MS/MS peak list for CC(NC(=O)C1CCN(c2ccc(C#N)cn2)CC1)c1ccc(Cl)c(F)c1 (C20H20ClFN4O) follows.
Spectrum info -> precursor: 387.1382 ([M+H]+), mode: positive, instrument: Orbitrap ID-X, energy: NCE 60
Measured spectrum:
big peaks (30-100%) at m/z 157.022 [C8H7ClF+] 132.056 [C7H6N3+] 137.016 [C8H6Cl+] 121.045 [C8H6F+].
mid-size peaks (5-30%) at m/z 102.047 158.072 [C9H8N3+] 186.103 [C11H12N3+] 129.045 [C8H5N2+].
